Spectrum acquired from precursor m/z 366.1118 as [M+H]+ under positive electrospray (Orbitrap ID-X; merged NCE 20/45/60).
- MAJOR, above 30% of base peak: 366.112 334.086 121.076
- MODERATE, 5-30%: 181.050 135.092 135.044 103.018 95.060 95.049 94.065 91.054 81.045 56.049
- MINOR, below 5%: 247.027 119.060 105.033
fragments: 334.086 C15H16N3O4S+; 121.076 C7H9N2+; 94.065 C6H8N+; 91.054 C7H7+; 81.045 C4H5N2+
formula: C16H19N3O5S
smiles: COC(=O)c1ccc(OC)c(S(=O)(=O)NC2CCn3nccc3C2)c1
